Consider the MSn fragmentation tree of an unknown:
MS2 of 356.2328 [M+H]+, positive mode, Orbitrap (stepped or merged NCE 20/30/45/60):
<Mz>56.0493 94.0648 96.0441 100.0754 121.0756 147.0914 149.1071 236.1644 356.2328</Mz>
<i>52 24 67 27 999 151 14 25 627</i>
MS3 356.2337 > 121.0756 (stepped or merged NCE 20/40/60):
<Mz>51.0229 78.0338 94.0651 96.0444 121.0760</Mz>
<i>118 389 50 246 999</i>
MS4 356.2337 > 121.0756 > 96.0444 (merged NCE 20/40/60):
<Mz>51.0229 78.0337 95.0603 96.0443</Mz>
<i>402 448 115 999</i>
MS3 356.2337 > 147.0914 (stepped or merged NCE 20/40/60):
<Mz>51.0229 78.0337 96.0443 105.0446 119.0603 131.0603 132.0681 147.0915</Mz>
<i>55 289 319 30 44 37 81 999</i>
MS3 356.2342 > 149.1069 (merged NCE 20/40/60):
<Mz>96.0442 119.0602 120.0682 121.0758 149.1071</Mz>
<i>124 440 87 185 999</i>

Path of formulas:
C21H30N3O2+ -(C14H21NO2)-> C7H9N2+
C21H30N3O2+ -(C12H19NO2)-> C9H11N2+
C21H30N3O2+ -(C12H17NO2)-> C9H13N2+
{"formula": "C21H29N3O2", "smiles": "CCCc1ccc(OCC(O)CN2CCN(c3ccccn3)CC2)cc1"}
